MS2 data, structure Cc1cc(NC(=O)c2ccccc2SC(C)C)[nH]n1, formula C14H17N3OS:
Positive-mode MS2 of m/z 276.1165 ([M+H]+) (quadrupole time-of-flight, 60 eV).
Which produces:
tall (>30%): m/z 109.0110 128.0627
medium (5-30%): m/z 91.0543 115.0548 117.0702 127.0548 137.0060 161.0431
